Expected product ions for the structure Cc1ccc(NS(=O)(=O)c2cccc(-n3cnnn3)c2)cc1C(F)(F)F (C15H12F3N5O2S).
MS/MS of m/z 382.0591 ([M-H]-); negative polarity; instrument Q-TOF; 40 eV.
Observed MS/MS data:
strong: 116.0380
medium: 174.0540
weak: 173.0456	115.0299	290.0921
